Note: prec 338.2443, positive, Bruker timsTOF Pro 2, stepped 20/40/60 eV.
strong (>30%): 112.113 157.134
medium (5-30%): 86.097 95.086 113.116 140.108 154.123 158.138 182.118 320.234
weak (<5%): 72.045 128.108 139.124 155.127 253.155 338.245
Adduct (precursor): [M+H]+. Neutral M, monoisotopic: 337.2365. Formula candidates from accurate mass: C18H31N3O3 (+1.4 ppm), C16H33F2N3S (+2.1 ppm), C13H32ClN7O (+4.0 ppm), C18H31F4N (-6.6 ppm); 16 CHNOPSFCl formulas within 10 ppm. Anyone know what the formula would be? C18H31N3O3. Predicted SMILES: CC(=O)NC1(C(=O)NCCC(=O)NC2CCCC2)CCC(C)CC1.
